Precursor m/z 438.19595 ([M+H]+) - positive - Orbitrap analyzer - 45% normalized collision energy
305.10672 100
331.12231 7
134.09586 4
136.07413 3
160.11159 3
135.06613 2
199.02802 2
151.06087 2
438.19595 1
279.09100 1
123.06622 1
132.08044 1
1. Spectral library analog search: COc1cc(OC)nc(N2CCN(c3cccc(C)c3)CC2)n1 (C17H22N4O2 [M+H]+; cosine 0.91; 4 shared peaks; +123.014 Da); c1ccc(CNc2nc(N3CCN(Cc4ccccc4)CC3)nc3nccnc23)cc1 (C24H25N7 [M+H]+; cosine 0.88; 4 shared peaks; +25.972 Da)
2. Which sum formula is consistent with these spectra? C23H27N5O2S
3. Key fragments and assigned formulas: 331.12231 C16H19N4O2S+; 305.10672 C14H17N4O2S+; 134.09586 C9H12N+
4. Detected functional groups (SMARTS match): sulfone; aniline nitrogen; benzene ring; piperazine; pyrimidine
5. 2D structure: Cc1cccc(N2CCN(c3ncc(S(=O)(=O)c4ccc(C)c(C)c4)c(N)n3)CC2)c1
